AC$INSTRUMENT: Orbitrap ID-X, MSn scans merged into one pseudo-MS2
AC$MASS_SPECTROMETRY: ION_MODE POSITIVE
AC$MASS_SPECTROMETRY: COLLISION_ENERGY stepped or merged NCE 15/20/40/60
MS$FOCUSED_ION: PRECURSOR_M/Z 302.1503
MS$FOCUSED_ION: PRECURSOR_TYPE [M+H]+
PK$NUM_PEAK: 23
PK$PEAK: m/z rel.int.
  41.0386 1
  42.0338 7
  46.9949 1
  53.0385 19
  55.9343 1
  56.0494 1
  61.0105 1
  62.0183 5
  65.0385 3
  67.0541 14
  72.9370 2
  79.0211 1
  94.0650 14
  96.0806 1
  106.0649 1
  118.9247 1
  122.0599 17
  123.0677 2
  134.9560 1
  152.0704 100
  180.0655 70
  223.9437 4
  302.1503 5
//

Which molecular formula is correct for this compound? C16H19N3O3
Canonical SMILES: c1(CCNC(=O)Cn2cc(OC)c(=O)cc2C)ccccn1
